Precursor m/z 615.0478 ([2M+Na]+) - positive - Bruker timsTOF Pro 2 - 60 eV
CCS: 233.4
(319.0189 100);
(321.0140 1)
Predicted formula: C12H12N2O3S2.
